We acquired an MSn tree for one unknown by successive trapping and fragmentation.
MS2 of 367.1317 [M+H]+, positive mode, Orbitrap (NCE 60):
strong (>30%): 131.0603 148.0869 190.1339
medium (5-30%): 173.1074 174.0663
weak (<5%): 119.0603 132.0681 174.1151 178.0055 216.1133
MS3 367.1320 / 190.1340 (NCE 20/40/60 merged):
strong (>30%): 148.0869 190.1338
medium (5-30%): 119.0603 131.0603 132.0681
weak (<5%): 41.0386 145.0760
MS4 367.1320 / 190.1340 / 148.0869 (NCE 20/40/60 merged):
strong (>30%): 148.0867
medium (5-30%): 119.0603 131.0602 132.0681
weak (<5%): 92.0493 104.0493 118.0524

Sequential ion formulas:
C20H20ClN4O+, minus C9H4ClNO gives C11H16N3+, minus C3H6 gives C8H10N3+
{"formula": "C20H19ClN4O", "smiles": "CCCn1cnc2cc(CNC(=O)c3cc4cc(Cl)ccc4[nH]3)ccc21", "name": "5-CHLORO-N-[(1-PROPYL-1H-1,3-BENZODIAZOL-5-YL)METHYL]-1H-INDOLE-2-CARBOXAMIDE"}
